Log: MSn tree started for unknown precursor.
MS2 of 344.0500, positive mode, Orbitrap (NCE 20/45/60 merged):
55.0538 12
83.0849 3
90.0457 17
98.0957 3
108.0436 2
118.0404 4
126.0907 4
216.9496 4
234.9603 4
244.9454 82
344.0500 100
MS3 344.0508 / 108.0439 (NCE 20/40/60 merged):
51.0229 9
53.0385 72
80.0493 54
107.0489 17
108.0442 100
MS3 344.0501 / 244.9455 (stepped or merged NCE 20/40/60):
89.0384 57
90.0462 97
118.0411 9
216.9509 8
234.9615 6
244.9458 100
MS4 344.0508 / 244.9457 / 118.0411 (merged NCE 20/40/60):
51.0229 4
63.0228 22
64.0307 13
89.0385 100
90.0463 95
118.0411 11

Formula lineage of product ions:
C14H19INO+, minus C6H13N gives C8H6IO+, minus I gives C8H6O+
ADDUCT	[M+H]+
FORMULA	C14H18INO
SMILES	Cc1ccc(C(=O)N2CCCCCC2)cc1I
